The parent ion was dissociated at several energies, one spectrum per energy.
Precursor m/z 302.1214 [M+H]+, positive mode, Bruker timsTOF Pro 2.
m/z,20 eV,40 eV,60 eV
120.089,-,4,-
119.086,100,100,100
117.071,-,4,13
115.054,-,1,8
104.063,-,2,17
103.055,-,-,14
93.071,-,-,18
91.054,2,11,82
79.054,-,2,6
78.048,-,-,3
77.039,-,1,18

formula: C17H19NO2S
smiles: Cc1ccc(C)c(CS(=O)CC(=O)Nc2ccccc2)c1
